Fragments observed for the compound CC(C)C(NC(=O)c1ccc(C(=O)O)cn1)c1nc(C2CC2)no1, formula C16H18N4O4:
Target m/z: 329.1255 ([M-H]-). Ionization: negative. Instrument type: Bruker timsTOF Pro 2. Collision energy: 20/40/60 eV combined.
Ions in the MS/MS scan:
S 30-100% at m/z 285.136.
M 5-30% at m/z 329.125; 244.097; 175.088; 121.041; 109.041.
W 0-5% at m/z 132.033; 124.065.
